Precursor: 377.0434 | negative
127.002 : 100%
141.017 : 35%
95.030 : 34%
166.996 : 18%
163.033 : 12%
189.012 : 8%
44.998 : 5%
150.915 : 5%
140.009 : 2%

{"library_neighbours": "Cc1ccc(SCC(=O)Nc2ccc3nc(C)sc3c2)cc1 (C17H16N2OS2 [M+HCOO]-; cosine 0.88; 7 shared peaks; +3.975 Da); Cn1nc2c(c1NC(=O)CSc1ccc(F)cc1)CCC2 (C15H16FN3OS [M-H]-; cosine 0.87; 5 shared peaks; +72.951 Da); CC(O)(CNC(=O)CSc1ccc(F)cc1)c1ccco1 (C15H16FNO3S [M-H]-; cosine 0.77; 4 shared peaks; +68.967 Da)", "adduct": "[M+HCOO]-", "neutral_mass": "332.0453", "formula": "C16H13FN2OS2", "fragments": "189.012 C9H5N2OS-; 163.033 C8H7N2S-; 95.030 C6H4F-", "smiles": "Cc1nc2cc(NC(=O)CSc3ccc(F)cc3)ccc2s1", "instrument": "Orbitrap ID-X", "collision_energy": "60% (normalized)"}
